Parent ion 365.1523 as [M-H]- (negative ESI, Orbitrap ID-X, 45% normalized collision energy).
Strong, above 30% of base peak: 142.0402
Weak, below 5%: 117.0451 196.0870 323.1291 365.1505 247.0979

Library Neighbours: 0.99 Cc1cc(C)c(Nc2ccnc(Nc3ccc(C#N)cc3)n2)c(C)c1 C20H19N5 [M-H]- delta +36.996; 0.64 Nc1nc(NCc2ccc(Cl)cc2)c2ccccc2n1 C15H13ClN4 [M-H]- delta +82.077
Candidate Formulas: C22H18N6 (+0.8 ppm), C16H25F3N2O2S (+1.9 ppm), C12H27N6O3PS (-2.0 ppm); 40 CHNOPSFCl formulas within 5 ppm
Formula: C22H18N6
Smiles: Cc1cc(C=CC#N)cc(C)c1Nc1ccnc(Nc2ccc(C#N)cc2)n1
Name: Rilpivirine
